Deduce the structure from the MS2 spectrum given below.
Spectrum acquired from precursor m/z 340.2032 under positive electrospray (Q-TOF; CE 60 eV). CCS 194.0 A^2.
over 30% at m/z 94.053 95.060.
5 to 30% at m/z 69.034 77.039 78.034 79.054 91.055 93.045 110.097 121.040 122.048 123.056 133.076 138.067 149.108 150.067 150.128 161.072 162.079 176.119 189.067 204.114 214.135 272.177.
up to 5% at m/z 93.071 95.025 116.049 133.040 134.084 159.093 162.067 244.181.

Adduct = [M+H]+
Formula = C20H25N3O2
Smiles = O=C(Nc1cc(C(=O)N2CC(C3CC3)CC2C2CC2)ccn1)C1CC1
Name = rac-N-{4-[(2R,4S)-2,4-dicyclopropylpyrrolidine-1-carbonyl]pyridin-2-yl}cyclopropanecarboxamide
